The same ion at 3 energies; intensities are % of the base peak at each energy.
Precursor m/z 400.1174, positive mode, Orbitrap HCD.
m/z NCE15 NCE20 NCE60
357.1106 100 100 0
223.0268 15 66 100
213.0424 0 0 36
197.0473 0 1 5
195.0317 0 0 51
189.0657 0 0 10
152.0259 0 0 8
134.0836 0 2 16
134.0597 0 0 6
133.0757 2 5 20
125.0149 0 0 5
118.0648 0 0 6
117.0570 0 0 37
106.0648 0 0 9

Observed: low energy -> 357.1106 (C18H18ClN4O2+) base peak; high energy -> 223.0268 (C10H8ClN2O2+) base peak.
1. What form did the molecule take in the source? [M+H]+
2. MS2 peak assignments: 357.1106 C18H18ClN4O2+; 223.0268 C10H8ClN2O2+; 195.0317 C9H8ClN2O+; 134.0836 C8H10N2+; 133.0757 C8H9N2+; 117.0570 C8H7N+
3. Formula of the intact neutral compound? C19H18ClN5O3
4. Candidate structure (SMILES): Clc1ccc(N2CCNC2=O)cc1C(=O)Nc1ccc2c(c1)CCN2C(N)=O
